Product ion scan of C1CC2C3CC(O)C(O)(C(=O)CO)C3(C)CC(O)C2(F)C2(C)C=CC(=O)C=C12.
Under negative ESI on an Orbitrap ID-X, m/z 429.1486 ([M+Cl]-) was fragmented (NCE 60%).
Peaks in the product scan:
#m/z|I(rel)
121.0660|28
277.0857|20
292.1123|26
310.1216|46
325.1448|100
345.1515|48
